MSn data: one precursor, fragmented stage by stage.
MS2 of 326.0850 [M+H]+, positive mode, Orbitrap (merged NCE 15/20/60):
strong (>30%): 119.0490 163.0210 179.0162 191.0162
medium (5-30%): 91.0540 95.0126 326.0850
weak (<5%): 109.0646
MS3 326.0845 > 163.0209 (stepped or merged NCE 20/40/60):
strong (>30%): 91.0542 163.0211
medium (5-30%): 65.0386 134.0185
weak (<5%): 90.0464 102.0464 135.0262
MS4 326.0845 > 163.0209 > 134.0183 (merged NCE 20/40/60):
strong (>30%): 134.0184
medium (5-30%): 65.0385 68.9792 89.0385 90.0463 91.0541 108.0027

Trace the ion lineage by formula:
C18H16NO3S+ -(C9H9NO2)-> C9H7OS+ -(CHO)-> C8H6S+
{"formula": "C18H15NO3S", "smiles": "Cc1ccccc1C(=O)NCc1ccc(C(=O)c2ccco2)s1"}
